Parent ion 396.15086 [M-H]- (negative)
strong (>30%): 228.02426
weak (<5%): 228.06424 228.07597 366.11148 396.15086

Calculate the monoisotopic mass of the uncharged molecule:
397.1589
Candidate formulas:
C17H21F6N3O (-1.9 ppm), C11H27Cl2F2N7O2 (+2.5 ppm), C15H24ClN9S (+4.4 ppm); 51 CHNOPSFCl formulas within 5 ppm
Formula:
C17H21F6N3O
Interpreted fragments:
228.02426 C8H4F6N-
Calc. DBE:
6
Report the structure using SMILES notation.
CN(C)C1CCCCC1NC(=O)Nc1cc(C(F)(F)F)cc(C(F)(F)F)c1
MS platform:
Orbitrap ID-X
CE:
30% (normalized)
